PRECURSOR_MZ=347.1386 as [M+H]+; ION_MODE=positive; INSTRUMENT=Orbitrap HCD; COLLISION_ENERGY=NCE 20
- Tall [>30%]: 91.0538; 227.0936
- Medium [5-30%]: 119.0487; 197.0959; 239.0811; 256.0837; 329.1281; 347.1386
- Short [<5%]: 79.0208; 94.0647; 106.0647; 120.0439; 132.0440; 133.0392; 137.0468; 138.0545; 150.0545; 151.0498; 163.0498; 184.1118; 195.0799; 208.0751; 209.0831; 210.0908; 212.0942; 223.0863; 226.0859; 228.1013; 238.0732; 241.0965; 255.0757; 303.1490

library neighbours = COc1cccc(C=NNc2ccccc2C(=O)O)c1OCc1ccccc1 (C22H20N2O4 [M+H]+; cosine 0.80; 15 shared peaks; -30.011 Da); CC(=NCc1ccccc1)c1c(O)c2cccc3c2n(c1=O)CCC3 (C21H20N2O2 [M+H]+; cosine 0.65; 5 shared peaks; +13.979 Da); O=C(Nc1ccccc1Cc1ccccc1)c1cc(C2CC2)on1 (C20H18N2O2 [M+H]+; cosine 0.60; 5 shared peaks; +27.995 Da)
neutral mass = 346.1317
formula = C21H18N2O3
fragments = 329.1281 C21H17N2O2+; 256.0837 C14H12N2O3+; 241.0965 C14H13N2O2+; 239.0811 C14H11N2O2+; 223.0863 C14H11N2O+; 137.0468 C7H7NO2+; 119.0487 C8H7O+; 91.0538 C7H7+
groups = carboxylic acid, aniline nitrogen, benzene ring
smiles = C(=NNc1ccccc1C(=O)O)c1ccccc1OCc1ccccc1
